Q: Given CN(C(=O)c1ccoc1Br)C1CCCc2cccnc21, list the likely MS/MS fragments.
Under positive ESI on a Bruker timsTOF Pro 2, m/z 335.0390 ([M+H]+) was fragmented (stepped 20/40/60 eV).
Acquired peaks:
115.055;24 [C9H7+]|117.058;399 [C8H7N+]|130.066;84 [C9H8N+]|132.081;999 [C9H10N+]|172.924;130 [C5H2BrO2+]|203.966;114 [C6H7BrNO2+]|335.040;106 [C15H16BrN2O2+].
